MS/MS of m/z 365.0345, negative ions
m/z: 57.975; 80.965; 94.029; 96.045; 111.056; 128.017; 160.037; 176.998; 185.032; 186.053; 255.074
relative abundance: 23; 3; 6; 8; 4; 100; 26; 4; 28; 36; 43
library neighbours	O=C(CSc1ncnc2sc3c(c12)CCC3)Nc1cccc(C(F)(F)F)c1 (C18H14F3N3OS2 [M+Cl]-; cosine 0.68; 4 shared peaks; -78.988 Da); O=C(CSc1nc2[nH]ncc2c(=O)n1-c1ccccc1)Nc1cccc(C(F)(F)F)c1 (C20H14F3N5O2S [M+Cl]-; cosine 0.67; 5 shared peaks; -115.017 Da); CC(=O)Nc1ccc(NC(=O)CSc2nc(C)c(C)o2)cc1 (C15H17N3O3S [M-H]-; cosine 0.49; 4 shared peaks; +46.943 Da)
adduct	[M+Cl]-
neutral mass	330.0650
formula	C14H13F3N2O2S
smiles	Cc1nc(SCC(=O)Nc2cccc(C(F)(F)F)c2)oc1C
instrument	Orbitrap ID-X
collision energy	NCE 60
